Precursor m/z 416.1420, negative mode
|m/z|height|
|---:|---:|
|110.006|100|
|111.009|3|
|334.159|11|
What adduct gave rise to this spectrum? [M+HCOO]-. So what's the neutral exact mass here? 371.1434. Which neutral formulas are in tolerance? C17H26ClN3O2S (+1.0 ppm), C10H22F5N5O2S (+6.4 ppm), C16H25ClF3NO3 (-10.0 ppm); 82 CHNOPSFCl formulas within 10 ppm. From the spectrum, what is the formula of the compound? C17H26ClN3O2S. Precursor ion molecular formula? C18H27ClN3O4S-. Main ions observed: 334.159 C17H24N3O2S-; 110.006 C5H4NS-. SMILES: O=C(NCc1ccc(Cl)s1)NC1CCN(C2CCCCC2O)CC1. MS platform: Bruker timsTOF Pro 2. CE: 40 eV. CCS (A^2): 215.7.
